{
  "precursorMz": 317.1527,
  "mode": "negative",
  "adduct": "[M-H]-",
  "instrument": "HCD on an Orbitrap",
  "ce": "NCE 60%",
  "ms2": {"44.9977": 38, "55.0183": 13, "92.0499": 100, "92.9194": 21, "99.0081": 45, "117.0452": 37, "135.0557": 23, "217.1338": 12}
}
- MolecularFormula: C15H19FN6O
- Note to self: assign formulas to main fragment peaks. 92.0499 C6H6N-; 55.0183 C3H3O-
- Putative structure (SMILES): O=C(NCc1nnnn1-c1ccc(F)cc1)NC1CCCCC1
